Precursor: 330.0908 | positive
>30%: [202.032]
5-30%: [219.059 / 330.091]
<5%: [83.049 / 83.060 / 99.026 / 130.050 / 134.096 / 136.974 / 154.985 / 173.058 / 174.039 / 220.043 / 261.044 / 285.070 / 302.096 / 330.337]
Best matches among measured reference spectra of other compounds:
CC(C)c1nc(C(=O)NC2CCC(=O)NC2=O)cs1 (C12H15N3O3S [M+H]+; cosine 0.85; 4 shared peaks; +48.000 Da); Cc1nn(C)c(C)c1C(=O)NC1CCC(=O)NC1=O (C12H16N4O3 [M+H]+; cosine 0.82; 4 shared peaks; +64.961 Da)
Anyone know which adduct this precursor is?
[M+H]+
Formulas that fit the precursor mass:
C16H15N3O3S (+0.3 ppm), C9H21ClN5O2PS (-2.1 ppm), C11H15F4N3O2S (+4.3 ppm), C14H20NO4PS (-4.7 ppm); 35 CHNOPSFCl formulas within 5 ppm
Write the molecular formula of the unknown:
C16H15N3O3S
Peak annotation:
219.059 C11H11N2OS+, 202.032 C11H8NOS+, 83.060 C4H7N2+
Molecular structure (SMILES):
Cc1csc(-c2cccc(C(=O)NC3CCC(=O)NC3=O)c2)n1
Instrument:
Orbitrap ID-X
Collision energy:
NCE 20
